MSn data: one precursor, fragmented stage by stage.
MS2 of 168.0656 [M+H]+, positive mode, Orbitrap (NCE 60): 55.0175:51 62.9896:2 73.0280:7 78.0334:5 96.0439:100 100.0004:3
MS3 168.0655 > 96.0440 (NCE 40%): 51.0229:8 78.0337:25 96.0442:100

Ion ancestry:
C8H10NO3+ -(C3H4O2)-> C5H6NO+
Q: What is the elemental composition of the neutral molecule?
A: C8H9NO3
Q: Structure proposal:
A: O=C(O)CCn1ccccc1=O
